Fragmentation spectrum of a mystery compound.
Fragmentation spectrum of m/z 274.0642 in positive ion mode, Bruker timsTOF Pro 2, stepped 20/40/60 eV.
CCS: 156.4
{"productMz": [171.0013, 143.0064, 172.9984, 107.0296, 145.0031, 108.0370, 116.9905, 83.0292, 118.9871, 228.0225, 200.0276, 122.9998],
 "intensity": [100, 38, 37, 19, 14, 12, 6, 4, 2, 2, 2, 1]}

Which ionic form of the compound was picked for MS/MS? [M+H]+
Which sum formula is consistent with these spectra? C12H13ClFNO3
Report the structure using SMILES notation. Fc1cc(Cl)c(C(=O)NCC(=O)OCC)cc1C
